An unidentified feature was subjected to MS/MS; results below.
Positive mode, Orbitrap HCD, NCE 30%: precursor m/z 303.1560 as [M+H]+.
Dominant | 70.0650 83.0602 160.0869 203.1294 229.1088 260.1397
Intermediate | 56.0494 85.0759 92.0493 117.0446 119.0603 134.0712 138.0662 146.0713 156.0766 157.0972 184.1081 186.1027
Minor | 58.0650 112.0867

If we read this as [M+H]+, the neutral should be 303.1560 - 1.0073 = 302.1487 Da.
A 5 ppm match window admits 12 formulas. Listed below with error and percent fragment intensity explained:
C14H18N6O2 -1.3 ppm, 100%
C9H19ClN10 +1.5 ppm, 50%
C9H18F4N6O +3.0 ppm, 58%
Fragment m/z 157.0972 (C7H13N2O2+) is derivable from C14H18N6O2 only; C9H18F4N6O lacks the atoms for it.
Top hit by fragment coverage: C14H18N6O2 [-1.3 ppm, RDBE 9]
Fragment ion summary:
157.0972 C7H13N2O2+, loss of C7H6N4
85.0759 C4H9N2+, loss of C10H10N4O2
83.0602 C4H7N2+, loss of C10H12N4O2
70.0650 C4H8N+, loss of C10H11N5O2
58.0650 C3H8N+, loss of C11H11N5O2
56.0494 C3H6N+, loss of C11H13N5O2
Likely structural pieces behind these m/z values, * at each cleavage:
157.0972 *N1CCN(C(=O)OCC)CC1
85.0759 *N1CCN(*)CC1
83.0602 *N1CCN(*)CC1
Identified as CCOC(=O)N1CCN(c2nnnn2-c2ccccc2)CC1 (molecular formula C14H18N6O2).
